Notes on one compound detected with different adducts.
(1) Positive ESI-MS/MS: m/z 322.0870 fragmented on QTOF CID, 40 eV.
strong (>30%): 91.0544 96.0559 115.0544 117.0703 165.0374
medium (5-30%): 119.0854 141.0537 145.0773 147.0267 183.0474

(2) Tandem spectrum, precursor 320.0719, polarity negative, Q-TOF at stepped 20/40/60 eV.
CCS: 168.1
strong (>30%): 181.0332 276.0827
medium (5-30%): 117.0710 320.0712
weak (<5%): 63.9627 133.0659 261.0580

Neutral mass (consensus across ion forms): 321.0797 from 322.0870 as [M+H]+; 321.0792 from 320.0719 as [M-H]-
Elemental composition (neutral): C14H15N3O4S. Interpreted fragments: from the [M-H]- precursor, 276.0827 C13H14N3O2S-; 181.0332 C9H9O2S-; 117.0710 C9H9-. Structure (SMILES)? Cn1ncc(NS(=O)(=O)c2ccc3c(c2)CCC3)c1C(=O)O.
